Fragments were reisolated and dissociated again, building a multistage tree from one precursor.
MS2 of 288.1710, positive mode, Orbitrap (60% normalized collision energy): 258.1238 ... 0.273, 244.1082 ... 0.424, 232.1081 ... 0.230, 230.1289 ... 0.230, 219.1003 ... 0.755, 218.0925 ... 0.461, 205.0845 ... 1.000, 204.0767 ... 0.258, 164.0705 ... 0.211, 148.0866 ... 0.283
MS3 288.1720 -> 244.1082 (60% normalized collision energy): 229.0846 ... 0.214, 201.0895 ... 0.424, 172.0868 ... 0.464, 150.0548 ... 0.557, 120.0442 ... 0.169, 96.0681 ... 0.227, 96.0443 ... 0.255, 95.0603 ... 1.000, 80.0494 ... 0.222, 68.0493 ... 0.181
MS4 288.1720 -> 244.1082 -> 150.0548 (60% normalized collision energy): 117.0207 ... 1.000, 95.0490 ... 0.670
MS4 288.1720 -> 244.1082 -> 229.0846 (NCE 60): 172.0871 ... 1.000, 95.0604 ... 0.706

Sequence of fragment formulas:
C16H22N3O2+ -(C3H8)-> C13H14N3O2+ -(CH3)-> C12H11N3O2+
Precursor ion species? [M+H]+. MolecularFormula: C16H21N3O2. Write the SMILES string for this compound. COc1ccc(-c2nnc3n2CCCCCC3)c(OC)c1.
